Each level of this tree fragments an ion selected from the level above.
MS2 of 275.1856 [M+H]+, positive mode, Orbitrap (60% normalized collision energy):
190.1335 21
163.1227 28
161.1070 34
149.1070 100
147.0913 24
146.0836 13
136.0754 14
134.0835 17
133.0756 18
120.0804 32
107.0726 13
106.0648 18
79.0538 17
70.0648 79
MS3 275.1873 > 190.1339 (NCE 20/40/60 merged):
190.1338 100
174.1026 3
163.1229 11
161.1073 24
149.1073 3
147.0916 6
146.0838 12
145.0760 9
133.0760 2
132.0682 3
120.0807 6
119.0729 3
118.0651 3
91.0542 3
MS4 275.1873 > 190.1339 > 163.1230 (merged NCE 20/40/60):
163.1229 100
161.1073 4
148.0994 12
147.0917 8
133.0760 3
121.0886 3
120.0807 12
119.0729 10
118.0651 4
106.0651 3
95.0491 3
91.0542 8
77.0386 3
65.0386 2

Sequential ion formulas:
C15H23N4O+ -(C4H7NO)-> C11H16N3+ -(CHN)-> C10H15N2+
1. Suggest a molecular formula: C15H22N4O
2. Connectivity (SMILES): C=CCNC(=O)CN1CCc2ccnc(N(C)C)c2C1
